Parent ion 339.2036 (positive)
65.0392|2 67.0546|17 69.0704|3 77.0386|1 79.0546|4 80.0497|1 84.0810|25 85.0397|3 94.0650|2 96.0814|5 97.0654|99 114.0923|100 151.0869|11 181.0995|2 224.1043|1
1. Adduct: [M+H]+
2. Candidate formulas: C16H26N4O4 (+2.7 ppm), C14H28F2N4OS (+3.4 ppm), C15H30O8 (+6.7 ppm), C17H27FN4S (+6.7 ppm), C11H24F2N8O2 (-8.0 ppm); 27 CHNOPSFCl formulas within 10 ppm
3. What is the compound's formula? C16H26N4O4
4. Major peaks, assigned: 151.0869 C8H11N2O+; 114.0923 C6H12NO+; 97.0654 C6H9O+; 96.0814 C6H10N+; 84.0810 C5H10N+; 79.0546 C6H7+; 69.0704 C5H9+; 67.0546 C5H7+
5. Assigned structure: COC1(CNC(=O)NC(c2nc(C)no2)C2CCOCC2)CCC1
6. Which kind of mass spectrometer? Bruker timsTOF Pro 2
7. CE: 40 eV
8. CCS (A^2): 182.0
